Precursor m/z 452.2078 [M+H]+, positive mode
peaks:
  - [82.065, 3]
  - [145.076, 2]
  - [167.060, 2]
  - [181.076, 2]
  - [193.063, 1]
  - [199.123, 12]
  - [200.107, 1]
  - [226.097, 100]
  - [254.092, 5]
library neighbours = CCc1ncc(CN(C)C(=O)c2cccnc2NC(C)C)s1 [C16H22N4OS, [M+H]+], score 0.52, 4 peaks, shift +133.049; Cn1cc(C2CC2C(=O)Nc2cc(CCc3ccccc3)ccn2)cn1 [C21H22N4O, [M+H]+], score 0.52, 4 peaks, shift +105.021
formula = C27H25N5O2
fragments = 226.097 C13H12N3O+, 199.123 C13H15N2+
groups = amide; lactam; benzene ring; pyridine; piperidine; pyrazole
smiles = Cc1nn(-c2ccccc2)c2nc(C(=O)N3CCC(C4C(=O)Nc5ccccc54)CC3)ccc12
instrument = Orbitrap ID-X
collision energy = 45% (normalized)
